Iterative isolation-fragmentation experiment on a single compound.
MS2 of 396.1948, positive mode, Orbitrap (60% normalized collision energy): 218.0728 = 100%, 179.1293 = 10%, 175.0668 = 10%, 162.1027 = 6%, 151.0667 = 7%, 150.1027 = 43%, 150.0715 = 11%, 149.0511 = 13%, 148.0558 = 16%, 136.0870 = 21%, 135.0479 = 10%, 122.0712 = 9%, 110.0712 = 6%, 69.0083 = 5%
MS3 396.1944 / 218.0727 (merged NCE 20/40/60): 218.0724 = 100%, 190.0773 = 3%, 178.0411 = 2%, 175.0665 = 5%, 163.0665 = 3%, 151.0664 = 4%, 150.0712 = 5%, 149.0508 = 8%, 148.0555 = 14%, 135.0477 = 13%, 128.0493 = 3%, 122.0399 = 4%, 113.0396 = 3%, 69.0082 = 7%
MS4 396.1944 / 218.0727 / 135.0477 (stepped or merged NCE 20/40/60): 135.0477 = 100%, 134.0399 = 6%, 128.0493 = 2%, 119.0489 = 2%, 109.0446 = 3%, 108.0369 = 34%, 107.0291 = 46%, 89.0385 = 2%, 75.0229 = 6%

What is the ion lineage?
C20H23FN7O+, minus C9H14N4 gives C11H9FN3O+
Adduct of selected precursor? [M+H]+
Proposed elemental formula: C20H22FN7O
Which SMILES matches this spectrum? Cc1cc(NC(=O)N2CCCC(c3ccnc(N)n3)C2)nn1-c1cccc(F)c1
